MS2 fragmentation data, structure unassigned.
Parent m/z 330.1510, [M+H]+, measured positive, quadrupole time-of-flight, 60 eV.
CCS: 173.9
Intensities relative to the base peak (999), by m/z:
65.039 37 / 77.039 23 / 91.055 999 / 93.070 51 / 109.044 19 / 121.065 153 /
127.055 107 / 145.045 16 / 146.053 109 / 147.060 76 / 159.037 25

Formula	C19H20FNO3
Smiles	C1C(O)CC(c2ccc(F)cc2)N1C(=O)Cc1ccccc1OC
Name	1-[2-(4-fluorophenyl)-4-hydroxypyrrolidin-1-yl]-2-(2-methoxyphenyl)ethan-1-one
